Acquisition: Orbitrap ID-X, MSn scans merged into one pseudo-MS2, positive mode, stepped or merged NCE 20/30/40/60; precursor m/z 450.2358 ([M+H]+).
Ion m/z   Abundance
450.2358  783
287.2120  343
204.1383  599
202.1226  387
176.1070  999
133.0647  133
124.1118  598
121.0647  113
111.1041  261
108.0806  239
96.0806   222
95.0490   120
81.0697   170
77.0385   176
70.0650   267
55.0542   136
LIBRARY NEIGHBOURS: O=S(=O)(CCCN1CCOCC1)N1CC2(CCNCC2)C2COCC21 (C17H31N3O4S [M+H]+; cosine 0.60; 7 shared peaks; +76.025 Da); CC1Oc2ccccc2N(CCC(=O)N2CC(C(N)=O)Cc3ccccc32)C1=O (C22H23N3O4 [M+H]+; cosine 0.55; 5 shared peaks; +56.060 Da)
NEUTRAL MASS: 449.2290
FORMULA: C24H30F3N3O2
DIAGNOSTIC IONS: 77.0385 = phenyl
SMILES: FC(F)(F)c1ccc(OC2CCN(C3CCN(CCOc4ccccc4)CC3)CC2)nc1
